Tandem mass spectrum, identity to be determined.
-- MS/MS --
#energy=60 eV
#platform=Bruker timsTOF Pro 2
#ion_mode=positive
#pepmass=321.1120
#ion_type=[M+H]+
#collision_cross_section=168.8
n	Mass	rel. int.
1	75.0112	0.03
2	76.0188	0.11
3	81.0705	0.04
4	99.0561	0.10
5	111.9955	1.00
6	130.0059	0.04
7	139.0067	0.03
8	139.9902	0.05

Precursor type [M+H]+; M(neutral) = 321.1120 - 1.0073 = 320.1047 Da.
formula_candidates=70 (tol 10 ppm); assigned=C15H17ClN4O2; error=+2.2 ppm; rdbe=9
Interpreting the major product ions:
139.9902 C6H3ClNO+, loss of C9H15N3O
111.9955 C5H3ClN+, loss of C10H15N3O2
99.0561 C4H7N2O+, loss of C11H11ClN2O
81.0705 C6H9+, loss of C9H9ClN4O2
76.0188 C5H2N+, loss of C10H16ClN3O2
Substructures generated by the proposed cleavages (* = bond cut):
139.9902 *C(=O)c1ncccc1Cl
111.9955 *c1ncccc1Cl
99.0561 *Cc1nnc(C)o1
81.0705 *CC1CCC(*)C1
Structure: Cc1nnc(CC2CCC(NC(=O)c3ncccc3Cl)C2)o1 (C15H17ClN4O2).
